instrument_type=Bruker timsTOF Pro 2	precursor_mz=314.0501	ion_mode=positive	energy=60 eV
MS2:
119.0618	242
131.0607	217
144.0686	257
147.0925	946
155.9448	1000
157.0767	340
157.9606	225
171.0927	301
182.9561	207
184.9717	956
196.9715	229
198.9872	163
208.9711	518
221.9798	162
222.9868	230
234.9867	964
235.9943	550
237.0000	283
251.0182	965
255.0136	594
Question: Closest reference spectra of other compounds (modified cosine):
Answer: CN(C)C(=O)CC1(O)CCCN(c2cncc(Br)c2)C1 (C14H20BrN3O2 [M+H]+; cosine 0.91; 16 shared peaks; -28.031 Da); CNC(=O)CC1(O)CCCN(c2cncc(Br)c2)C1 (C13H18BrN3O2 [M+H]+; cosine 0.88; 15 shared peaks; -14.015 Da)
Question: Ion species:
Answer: [M+H]+
Question: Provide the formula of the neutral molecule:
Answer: C12H16BrN3O2
Question: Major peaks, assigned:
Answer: 251.0182 C11H12BrN2+, 234.9867 C10H8BrN2+, 155.9448 C5H3BrN+
Question: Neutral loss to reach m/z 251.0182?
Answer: CH5NO2
Question: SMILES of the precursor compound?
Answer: NC(=O)CC1(O)CCCN(c2cncc(Br)c2)C1
